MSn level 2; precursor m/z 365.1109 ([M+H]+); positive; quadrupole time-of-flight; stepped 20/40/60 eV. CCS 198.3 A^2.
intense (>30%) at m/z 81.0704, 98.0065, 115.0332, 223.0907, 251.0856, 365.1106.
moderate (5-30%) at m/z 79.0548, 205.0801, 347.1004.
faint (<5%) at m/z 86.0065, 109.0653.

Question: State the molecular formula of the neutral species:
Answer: C16H20N4O2S2
Question: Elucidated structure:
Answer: n1ccsc1CNC(=O)C1CCC(C(=O)NCc2nccs2)CC1
